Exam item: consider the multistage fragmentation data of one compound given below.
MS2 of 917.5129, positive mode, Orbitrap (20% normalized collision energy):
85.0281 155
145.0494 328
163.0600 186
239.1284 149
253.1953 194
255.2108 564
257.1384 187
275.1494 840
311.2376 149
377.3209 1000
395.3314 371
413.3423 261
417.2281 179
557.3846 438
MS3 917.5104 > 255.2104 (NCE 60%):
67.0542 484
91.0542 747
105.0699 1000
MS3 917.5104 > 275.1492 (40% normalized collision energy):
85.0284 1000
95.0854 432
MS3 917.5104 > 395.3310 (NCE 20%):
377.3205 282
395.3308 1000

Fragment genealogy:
C46H77O18+ -(C33H54O12)-> C13H23O6+
adduct: [M+H]+
formula: C46H76O18
class: Steroidal glycosides
name: challenge-130
smiles: C1C(OC2OC(COC3OC(CO)C(O)C(O)C3O)C(O)C(O)C2O)CC2=CCC3C4CCC(C(C)C(CC(C)=C(C)C)OC5OC(CO)C(O)C(O)C5O)C4(C)CCC3C2(C)C1O
